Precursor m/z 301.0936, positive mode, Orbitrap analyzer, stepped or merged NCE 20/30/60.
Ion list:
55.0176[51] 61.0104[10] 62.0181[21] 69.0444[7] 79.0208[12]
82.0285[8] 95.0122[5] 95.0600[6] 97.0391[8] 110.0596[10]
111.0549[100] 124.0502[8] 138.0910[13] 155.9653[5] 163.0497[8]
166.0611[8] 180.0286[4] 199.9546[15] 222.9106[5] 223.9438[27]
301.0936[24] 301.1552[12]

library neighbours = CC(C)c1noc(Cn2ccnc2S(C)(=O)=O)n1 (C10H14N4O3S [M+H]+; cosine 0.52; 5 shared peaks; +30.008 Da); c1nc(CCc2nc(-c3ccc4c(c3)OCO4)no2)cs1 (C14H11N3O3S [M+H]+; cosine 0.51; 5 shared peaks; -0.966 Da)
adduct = [M+H]+
formula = C14H12N4O4
fragments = 111.0549 C5H7N2O+; 110.0596 C6H8NO+; 55.0176 C3H3O+
groups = amide; furan
smiles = Cc1noc(C2CN(C(=O)c3cc(-c4ccco4)on3)C2)n1
